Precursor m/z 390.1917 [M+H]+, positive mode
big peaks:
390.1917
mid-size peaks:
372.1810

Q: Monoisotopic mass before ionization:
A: 389.1852
Q: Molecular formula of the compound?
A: C22H23N5O2
Q: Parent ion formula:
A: C22H24N5O2+
Q: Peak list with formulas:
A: 372.1810 C22H22N5O+
Q: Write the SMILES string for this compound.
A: O=C(O)c1ccccc1Nc1ccnc(Nc2ccc(N3CCCCC3)cc2)n1
Q: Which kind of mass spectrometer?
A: Orbitrap ID-X
Q: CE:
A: NCE 20
